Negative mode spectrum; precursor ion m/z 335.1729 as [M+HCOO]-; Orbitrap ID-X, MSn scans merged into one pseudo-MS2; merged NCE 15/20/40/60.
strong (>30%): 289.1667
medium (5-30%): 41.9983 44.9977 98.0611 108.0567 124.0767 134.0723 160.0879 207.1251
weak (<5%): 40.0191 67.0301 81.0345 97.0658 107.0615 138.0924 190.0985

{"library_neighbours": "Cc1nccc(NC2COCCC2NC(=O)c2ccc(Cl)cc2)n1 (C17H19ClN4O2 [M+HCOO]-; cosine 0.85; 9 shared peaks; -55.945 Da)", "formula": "C15H22N4O2", "fragments": "289.1667 C15H21N4O2-; 207.1251 C10H15N4O-; 108.0567 C5H6N3-", "diagnostic_ions": "41.9983 = cyanate", "groups": "amide; pyrimidine", "name": "2-methyl-N-[(3S,4S)-3-[(2-methylpyrimidin-4-yl)amino]oxan-4-yl]cyclopropane-1-carboxamide", "smiles": "Cc1nccc(NC2COCCC2NC(=O)C2CC2C)n1"}
